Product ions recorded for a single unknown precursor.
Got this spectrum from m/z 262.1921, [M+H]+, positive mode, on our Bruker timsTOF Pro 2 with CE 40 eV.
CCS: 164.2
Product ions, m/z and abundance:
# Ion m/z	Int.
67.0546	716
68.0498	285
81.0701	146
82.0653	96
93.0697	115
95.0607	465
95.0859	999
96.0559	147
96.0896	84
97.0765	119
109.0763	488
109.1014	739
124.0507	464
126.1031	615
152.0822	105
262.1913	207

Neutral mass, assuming [M+H]+: 262.1921 - 1.0073 = 261.1848 Da.
5 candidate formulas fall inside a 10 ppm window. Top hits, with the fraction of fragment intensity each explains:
C12H24FN3O2 -1.7 ppm, 67%
C15H23N3O +2.7 ppm, 98%
C13H28NO2P -3.6 ppm, 53%
C14H28ClNO -4.3 ppm, 0%
C8H20FN9 +8.6 ppm, 88%
Of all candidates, C15H23N3O explains the product ions best (+2.7 ppm, RDBE 6).
My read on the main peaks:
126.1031 C6H12N3+, loss of C9H12O
124.0507 C5H6N3O+, loss of C10H18
109.1014 C8H13+, loss of C7H11N3O
109.0763 C6H9N2+, loss of C9H15NO
95.0859 C7H11+, loss of C8H13N3O
95.0607 C5H7N2+, loss of C10H17NO
67.0546 C5H7+, loss of C10H17N3O
Result: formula C15H23N3O, SMILES CCN(C(=O)CC1CC2CCC1C2)c1cnn(C)c1
